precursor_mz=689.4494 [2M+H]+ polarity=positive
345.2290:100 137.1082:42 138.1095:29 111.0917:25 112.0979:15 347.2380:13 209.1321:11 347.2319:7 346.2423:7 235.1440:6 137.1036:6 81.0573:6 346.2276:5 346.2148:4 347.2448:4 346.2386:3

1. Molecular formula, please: C19H28N4O2
2. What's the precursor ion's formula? C38H57N8O4+
3. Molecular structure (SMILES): N(C(=O)NCC(C)Oc1cccc(C)c1)C(C)c1c(C)nn(C)c1C
4. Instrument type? Bruker timsTOF Pro 2
5. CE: 20/40/60 eV combined
6. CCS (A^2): 271.4
